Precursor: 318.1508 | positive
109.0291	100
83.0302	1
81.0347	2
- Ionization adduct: [M+H]+
- Formula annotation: C18H20FNO3
- What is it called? {3-[(4-fluorophenyl)methyl]-1-(2-methylfuran-3-carbonyl)pyrrolidin-3-yl}methanol
- Propose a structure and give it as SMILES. Cc1occc1C(=O)N1CCC(CO)(Cc2ccc(F)cc2)C1
- MS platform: Bruker timsTOF Pro 2
- Which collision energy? 60 eV
- Collision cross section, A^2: 170.0
